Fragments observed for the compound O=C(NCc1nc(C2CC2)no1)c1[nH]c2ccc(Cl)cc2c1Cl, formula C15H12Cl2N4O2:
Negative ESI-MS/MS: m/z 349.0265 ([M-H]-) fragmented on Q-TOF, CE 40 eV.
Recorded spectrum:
strong (>30%): 183.972 [C8H4Cl2N-]
medium (5-30%): 97.005 147.996 [C8H3ClN-] 203.002 [C10H4ClN2O-] 208.968 [C9H3Cl2N2-] 238.978 [C10H5Cl2N2O-]
weak (<5%): 175.006 [C9H4ClN2-]
